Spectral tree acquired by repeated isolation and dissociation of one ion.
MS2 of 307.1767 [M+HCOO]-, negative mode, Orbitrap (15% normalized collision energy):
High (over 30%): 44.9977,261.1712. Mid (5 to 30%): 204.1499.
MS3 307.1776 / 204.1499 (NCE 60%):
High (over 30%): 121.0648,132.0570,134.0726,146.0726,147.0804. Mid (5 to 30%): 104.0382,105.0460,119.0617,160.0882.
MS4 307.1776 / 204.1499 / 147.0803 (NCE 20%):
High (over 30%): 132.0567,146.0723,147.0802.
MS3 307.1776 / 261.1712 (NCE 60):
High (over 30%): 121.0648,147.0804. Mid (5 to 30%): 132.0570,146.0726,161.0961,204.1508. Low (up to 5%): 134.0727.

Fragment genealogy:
C15H23N4O3-, minus C3H5NO3 gives C12H18N3-, minus C4H9 gives C8H9N3-
C15H23N4O3-, minus CH2O2 gives C14H21N4O-
- Top-ranked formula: C14H22N4O
- 2D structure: CNC(=O)Nc1cnc(N2CCCCC2C)c(C)c1
